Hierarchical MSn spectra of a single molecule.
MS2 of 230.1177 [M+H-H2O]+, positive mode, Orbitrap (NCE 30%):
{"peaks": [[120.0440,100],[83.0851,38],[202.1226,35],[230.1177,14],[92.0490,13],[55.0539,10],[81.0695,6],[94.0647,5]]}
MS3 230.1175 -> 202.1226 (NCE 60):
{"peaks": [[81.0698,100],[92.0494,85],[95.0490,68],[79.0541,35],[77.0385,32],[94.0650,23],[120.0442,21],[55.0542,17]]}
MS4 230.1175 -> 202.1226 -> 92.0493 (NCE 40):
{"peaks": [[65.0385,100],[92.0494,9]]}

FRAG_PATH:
C14H16NO2+ -(CO)-> C13H16NO+ -(C7H10O)-> C6H6N+
{"formula": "C14H17NO3", "smiles": "O=C(O)C1CCCCC1C(=O)Nc1ccccc1"}
